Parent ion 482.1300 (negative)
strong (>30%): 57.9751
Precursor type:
[M-H]-
What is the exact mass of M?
483.1377
Proposed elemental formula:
C23H22FN5O4S
Any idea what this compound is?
1-{5-[(4-FLUOROPHENYL)CARBAMOYL]-1,3,4-THIADIAZOLE-2-CARBONYL}-N-(4-METHOXYPHENYL)PIPERIDINE-4-CARBOXAMIDE
Assigned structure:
COc1ccc(NC(=O)C2CCN(C(=O)c3nnc(C(=O)Nc4ccc(F)cc4)s3)CC2)cc1
MS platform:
Orbitrap ID-X
CE:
NCE 60
